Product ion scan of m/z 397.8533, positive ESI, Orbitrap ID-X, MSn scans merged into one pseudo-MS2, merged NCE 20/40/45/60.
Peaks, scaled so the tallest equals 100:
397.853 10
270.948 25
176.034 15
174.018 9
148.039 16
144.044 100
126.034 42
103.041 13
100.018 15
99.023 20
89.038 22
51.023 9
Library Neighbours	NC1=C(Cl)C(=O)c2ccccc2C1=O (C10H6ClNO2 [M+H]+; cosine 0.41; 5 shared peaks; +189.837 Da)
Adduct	[M+H]+
Formula	C9H5I2NO
Class	Haloquinolines
Groups	phenol; benzene ring; pyridine
Smiles	Oc1c(I)cc(I)c2cccnc12
Name	iodoquinol
